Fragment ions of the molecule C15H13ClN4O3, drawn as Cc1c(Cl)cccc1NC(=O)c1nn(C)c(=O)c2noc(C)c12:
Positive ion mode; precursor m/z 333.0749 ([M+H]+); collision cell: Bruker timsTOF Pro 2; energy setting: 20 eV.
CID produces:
faint [≤ 5 %] at m/z 109.0404 / 193.0481 / 194.0568 / 255.0871 / 273.0532.
moderate [5–30 %] at m/z 140.0267 / 150.0309 / 164.0462 / 166.0615 / 168.0221 / 192.0413 / 256.0950 / 260.0223.
intense [> 30 %] at m/z 291.0649 / 333.0754.
CCS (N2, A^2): 178.6
